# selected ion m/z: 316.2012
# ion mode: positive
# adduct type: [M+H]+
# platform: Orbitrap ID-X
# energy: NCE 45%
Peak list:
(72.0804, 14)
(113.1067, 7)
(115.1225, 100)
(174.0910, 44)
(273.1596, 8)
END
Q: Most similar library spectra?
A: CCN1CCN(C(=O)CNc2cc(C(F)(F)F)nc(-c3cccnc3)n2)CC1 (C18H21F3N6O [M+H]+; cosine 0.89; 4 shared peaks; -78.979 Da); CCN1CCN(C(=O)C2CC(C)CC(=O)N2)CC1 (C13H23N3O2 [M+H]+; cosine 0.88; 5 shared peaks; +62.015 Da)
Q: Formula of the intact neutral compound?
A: C18H25N3O2
Q: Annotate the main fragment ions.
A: 174.0910 C11H12NO+, 115.1225 C6H15N2+, 72.0804 C4H10N+
Q: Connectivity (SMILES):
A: CCN1CCN(C(=O)Cc2cccc(N3CCCC3=O)c2)CC1
Q: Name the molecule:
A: 1-{3-[2-(4-ethylpiperazin-1-yl)-2-oxoethyl]phenyl}pyrrolidin-2-one
